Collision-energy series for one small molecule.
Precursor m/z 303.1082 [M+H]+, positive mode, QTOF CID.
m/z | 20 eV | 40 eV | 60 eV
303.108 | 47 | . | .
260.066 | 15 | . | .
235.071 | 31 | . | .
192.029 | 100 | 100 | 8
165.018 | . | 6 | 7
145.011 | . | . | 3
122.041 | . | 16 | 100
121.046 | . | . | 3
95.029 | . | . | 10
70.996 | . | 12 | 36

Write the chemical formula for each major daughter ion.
235.071 C12H12FN2S+, 192.029 C10H7FNS+
MolecularFormula:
C15H15FN4S
Candidate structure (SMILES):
Fc1ccc(-c2nc(CNCCn3cccn3)cs2)cc1
